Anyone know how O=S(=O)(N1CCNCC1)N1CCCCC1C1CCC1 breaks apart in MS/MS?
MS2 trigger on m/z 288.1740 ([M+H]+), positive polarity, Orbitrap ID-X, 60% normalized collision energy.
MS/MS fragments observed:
TALL (> 30 %): m/z 87.0913 [C4H11N2+], 121.0644
MEDIUM (5–30 %): m/z 44.0493 [C2H6N+], 55.0540 [C4H7+], 56.0492 [C3H6N+], 58.0649 [C3H8N+], 67.0539 [C5H7+], 70.0648 [C4H8N+], 81.0695 [C6H9+], 83.0599 [C4H7N2+], 85.0756 [C4H9N2+], 91.0539 [C7H7+], 95.0487, 109.0392, 148.0865, 163.1101
SHORT (≤ 5 %): m/z 84.0680 [C4H8N2+], 106.0282, 149.0374 [C4H9N2O2S+], 178.1336
